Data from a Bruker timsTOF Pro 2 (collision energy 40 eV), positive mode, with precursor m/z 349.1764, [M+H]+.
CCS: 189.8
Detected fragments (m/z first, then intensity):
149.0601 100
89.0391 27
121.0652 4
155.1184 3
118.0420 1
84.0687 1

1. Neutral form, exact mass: 348.1685
2. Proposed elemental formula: C18H24N2O5
3. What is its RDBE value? 8
4. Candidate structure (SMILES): COCc1ccc(C(=O)N2CCN(C3(C(=O)O)CCOC3)CC2)cc1
